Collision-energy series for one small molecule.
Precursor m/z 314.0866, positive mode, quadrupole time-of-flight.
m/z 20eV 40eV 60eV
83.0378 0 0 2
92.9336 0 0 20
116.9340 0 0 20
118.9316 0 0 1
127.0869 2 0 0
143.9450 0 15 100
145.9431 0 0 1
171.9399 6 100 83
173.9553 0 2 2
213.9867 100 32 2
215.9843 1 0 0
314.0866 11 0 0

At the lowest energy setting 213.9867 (C8H9BrNO+) is the base peak; at the highest, 143.9450 (C4H3BrN+) is.
1. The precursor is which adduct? [M+H]+
2. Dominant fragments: 213.9867 C8H9BrNO+, 171.9399 C5H3BrNO+, 143.9450 C4H3BrN+
3. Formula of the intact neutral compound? C13H20BrN3O
4. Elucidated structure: CC1CNCCN1C(=O)c1cc(Br)cn1C(C)C
5. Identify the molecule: 1-[4-bromo-1-(propan-2-yl)-1H-pyrrole-2-carbonyl]-2-methylpiperazine
